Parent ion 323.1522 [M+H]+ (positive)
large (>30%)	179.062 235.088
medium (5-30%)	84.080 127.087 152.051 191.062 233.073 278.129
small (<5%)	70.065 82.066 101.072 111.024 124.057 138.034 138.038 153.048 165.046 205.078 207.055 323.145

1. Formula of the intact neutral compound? C15H19FN4O3
2. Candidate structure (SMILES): CN(CC(N)=O)CC1CN(c2nc3cc(F)ccc3o2)CCO1
3. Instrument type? Bruker timsTOF Pro 2
4. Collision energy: 40 eV
5. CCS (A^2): 167.6
